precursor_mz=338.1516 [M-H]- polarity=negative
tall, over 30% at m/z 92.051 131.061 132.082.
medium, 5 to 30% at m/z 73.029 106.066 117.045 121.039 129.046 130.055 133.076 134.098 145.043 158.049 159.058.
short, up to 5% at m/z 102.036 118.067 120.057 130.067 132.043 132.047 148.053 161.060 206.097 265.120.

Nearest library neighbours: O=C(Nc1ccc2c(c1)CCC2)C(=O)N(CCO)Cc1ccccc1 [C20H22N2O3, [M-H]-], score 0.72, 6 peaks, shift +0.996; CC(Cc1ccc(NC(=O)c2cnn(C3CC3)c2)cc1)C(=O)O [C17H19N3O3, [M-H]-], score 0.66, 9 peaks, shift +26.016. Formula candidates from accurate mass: C19H21N3O3 (+1.7 ppm), C19H24ClF2N (+6.9 ppm), C16H25N3O3S (-8.2 ppm); 43 CHNOPSFCl formulas within 10 ppm. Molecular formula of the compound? C19H21N3O3. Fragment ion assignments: 159.058 C9H7N2O-, 158.049 C9H6N2O-, 134.098 C9H12N-, 132.082 C9H10N-, 131.061 C8H7N2-, 129.046 C8H5N2-, 117.045 C7H5N2-, 92.051 C6H6N-. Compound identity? 2-methyl-3-[4-(5,6,7,8-tetrahydroquinazoline-6-amido)phenyl]propanoic acid. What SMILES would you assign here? CC(Cc1ccc(NC(=O)C2CCc3ncncc3C2)cc1)C(=O)O. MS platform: Bruker timsTOF Pro 2. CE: 60 eV. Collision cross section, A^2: 183.4.
